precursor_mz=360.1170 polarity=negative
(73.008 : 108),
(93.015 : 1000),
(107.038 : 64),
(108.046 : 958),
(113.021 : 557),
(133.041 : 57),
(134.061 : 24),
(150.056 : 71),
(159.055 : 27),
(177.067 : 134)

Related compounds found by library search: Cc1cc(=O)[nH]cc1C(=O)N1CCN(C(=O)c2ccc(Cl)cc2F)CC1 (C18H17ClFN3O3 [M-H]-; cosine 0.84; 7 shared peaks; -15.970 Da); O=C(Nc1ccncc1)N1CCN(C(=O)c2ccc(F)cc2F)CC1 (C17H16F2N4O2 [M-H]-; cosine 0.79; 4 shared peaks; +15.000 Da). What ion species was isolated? [M-H]-. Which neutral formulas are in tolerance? C19H21FNO3P (-0.1 ppm), C18H17F2N3O3 (+1.3 ppm), C15H18F3N3O4 (-1.8 ppm), C16H19N5O3S (+9.5 ppm); 88 CHNOPSFCl formulas within 10 ppm. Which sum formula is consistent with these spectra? C18H17F2N3O3. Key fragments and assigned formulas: 177.067 C9H9N2O2-, 113.021 C6H3F2-, 108.046 C6H6NO-, 93.015 C6H2F-, 73.008 C6H-. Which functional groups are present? amide, benzene ring, pyridine, piperazine, aryl fluoride. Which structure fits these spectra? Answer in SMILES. Cc1cc(=O)c(C(=O)N2CCN(C(=O)c3ccc(F)cc3F)CC2)c[nH]1. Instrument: Bruker timsTOF Pro 2. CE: 60 eV. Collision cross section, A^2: 186.5.
